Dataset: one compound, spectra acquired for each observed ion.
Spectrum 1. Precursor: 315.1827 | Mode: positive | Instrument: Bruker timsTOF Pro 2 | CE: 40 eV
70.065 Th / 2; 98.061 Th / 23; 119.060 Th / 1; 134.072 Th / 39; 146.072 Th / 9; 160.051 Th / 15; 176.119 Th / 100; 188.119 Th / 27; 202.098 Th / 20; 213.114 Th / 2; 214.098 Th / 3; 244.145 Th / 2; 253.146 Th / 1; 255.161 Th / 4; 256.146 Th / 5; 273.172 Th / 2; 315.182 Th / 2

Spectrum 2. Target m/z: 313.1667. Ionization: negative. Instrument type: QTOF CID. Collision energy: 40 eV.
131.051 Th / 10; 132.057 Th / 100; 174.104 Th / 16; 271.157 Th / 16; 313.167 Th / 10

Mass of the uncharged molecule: 314.1754 from 315.1827 as [M+H]+; 314.1740 from 313.1667 as [M-H]-.
Determine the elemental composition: C17H22N4O2
Can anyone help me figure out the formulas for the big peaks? from the [M+H]+ precursor, 202.098 C11H12N3O+, 188.119 C11H14N3+, 176.119 C10H14N3+, 134.072 C7H8N3+, 98.061 C5H8NO+
Which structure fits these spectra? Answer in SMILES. N(C(=O)C1CCN(C(C)=O)C1)c1nc2ccccc2n1CCC
